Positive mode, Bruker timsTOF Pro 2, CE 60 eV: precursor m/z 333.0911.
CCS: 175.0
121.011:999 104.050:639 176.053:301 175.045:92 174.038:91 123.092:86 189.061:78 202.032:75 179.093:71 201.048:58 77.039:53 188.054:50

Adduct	[M+H]+
Neutral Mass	332.0831
Formula	C16H16N2O4S
Precursor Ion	C16H17N2O4S+
Diagnostic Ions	77.039 = phenyl
Groups	carboxylic acid, amide, benzene ring, morpholine, thiazole
Name	4-(4-methyl-2-phenyl-1,3-thiazole-5-carbonyl)morpholine-2-carboxylic acid
Smiles	Cc1nc(-c2ccccc2)sc1C(=O)N1CCOC(C(=O)O)C1
